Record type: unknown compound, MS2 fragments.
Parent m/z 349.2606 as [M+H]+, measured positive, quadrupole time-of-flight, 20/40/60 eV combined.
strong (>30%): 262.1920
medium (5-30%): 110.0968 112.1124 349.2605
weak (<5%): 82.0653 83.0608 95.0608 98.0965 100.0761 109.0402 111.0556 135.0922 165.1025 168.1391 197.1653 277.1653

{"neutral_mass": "348.2525", "precursor_ion": "C19H33N4O2+", "fragments": "262.1920 C15H24N3O+, 165.1025 C9H13N2O+, 112.1124 C7H14N+, 111.0556 C5H7N2O+, 110.0968 C7H12N+", "neutral_losses": "C4H9NO (morpholine) to 262.1920", "formula": "C19H32N4O2", "rdbe": "6", "groups": "tertiary amine; piperidine; morpholine; pyrazole", "smiles": "Cn1nccc1C1OCCC1CN1CCC(CN2CCOCC2)CC1", "name": "4-[(1-{[(2R,3S)-2-(1-methyl-1H-pyrazol-5-yl)oxolan-3-yl]methyl}piperidin-4-yl)methyl]morpholine"}
